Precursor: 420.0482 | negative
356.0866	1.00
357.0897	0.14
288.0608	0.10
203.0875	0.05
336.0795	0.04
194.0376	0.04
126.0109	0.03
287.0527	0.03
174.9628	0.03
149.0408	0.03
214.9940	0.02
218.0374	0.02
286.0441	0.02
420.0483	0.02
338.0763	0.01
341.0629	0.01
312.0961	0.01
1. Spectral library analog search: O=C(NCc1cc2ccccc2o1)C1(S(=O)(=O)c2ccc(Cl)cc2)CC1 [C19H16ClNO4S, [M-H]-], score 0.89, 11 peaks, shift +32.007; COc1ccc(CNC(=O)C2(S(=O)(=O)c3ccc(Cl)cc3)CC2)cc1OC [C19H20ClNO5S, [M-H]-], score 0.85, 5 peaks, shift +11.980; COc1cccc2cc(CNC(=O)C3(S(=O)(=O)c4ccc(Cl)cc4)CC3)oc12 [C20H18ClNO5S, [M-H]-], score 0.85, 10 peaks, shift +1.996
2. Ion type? [M-H]-
3. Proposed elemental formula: C20H17ClFNO4S
4. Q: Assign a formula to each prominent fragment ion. 174.9628 C6H4ClO2S-
5. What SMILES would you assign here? Cc1c(CNC(=O)C2(S(=O)(=O)c3ccc(Cl)cc3)CC2)oc2ccc(F)cc12
6. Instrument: Bruker timsTOF Pro 2
7. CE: 20 eV
8. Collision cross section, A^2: 193.3
